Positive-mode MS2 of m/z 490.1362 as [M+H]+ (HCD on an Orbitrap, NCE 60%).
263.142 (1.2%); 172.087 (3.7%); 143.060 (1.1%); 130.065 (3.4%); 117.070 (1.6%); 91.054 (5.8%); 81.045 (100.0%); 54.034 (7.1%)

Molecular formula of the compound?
C25H23N5O2S2
What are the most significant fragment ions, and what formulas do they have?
172.087 C10H10N3+, 91.054 C7H7+, 81.045 C4H5N2+
Likely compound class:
Organoheterocyclic compounds > Benzodiazepines > 1,4-benzodiazepines
Identify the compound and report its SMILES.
N#Cc1ccc2c(c1)CN(S(=O)(=O)c1cccs1)C(Cc1ccccc1)CN2Cc1cnc[nH]1
